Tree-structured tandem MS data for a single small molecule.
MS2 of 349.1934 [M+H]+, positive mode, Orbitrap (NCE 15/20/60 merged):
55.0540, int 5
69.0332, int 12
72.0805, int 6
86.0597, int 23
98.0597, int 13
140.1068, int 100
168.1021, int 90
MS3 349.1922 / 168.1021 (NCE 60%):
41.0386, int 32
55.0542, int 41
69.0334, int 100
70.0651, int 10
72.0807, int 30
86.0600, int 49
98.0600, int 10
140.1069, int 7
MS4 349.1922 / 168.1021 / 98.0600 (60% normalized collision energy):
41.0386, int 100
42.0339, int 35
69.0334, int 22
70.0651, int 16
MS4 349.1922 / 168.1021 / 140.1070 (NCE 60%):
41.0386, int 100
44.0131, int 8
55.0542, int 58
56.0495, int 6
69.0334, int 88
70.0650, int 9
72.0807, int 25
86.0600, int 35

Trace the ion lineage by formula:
C19H26FN2O3+, minus C10H12FNO gives C9H14NO2+, minus C4H6O gives C5H8NO+
C19H26FN2O3+, minus C10H12FNO gives C9H14NO2+, minus CO gives C8H14NO+
Based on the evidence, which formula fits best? C19H25FN2O3
Putative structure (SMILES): CC(C)C(C(=O)N1CCOC(c2cccc(F)c2)C1)N1CCCC1=O
